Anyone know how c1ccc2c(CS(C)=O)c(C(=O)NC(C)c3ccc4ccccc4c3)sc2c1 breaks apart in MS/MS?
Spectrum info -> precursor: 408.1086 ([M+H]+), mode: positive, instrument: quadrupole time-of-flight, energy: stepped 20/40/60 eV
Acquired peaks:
s (> 30 %): m/z 155.0867 [C12H11+] 190.0333 [C10H8NOS+]
m (5–30 %): m/z 135.0274 [C8H7S+] 147.0274 [C9H7S+] 153.0708 [C12H9+] 154.0784 [C12H10+] 236.0209 [C11H10NOS2+] 237.0061 [C11H9O2S2+] 254.0313 [C11H12NO2S2+] 283.0585 301.0695 [C20H13OS+] 344.1120 [C22H18NOS+]
w (≤ 5 %): m/z 129.0709 [C10H9+] 162.0380 [C9H8NS+] 188.0178 [C10H6NOS+] 284.0654
Collision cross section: 201.3
